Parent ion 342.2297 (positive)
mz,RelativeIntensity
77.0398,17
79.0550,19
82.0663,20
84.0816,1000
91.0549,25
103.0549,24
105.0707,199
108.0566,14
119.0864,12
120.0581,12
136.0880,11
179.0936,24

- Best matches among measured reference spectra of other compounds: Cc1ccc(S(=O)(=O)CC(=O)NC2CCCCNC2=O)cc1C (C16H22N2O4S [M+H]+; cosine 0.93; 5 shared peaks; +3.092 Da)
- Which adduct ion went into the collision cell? [M+H]+
- Which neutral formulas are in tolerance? C19H27N5O (+2.5 ppm), C14H33FN3O3P (-5.7 ppm), C14H27F4N5 (+6.3 ppm), C18H31NO5 (+6.4 ppm); 17 CHNOPSFCl formulas within 10 ppm
- MolecularFormula: C19H27N5O
- MS2 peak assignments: 84.0816 C5H10N+
- What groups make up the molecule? urea; benzene ring; piperidine
- Give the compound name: N-[2-methyl-2-(4-methylphenyl)propyl]-3-(1H-1,2,4-triazol-1-yl)piperidine-1-carboxamide
- In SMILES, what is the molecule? Cc1ccc(C(C)(C)CNC(=O)N2CCCC(n3cncn3)C2)cc1
- Instrument: Bruker timsTOF Pro 2
- Collision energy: 60 eV
- Collision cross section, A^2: 177.0
